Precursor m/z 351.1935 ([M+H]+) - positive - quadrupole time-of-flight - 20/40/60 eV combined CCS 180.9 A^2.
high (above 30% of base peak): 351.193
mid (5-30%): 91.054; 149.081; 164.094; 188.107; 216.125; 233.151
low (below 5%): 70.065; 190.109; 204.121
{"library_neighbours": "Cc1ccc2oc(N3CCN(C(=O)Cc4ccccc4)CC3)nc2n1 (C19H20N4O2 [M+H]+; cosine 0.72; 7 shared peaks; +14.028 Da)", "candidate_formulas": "C19H22N6O (+2.0 ppm), C19H30N2S2 (+3.4 ppm), C13H27ClN6O3 (+8.3 ppm); 42 CHNOPSFCl formulas within 10 ppm", "formula": "C19H22N6O", "groups": "amide, benzene ring, pyrrolidine", "smiles": "CCc1nnc2ccc(NC3CCN(C(=O)Cc4ccccc4)C3)nn12", "name": "1-[3-({3-ethyl-[1,2,4]triazolo[4,3-b]pyridazin-6-yl}amino)pyrrolidin-1-yl]-2-phenylethan-1-one"}
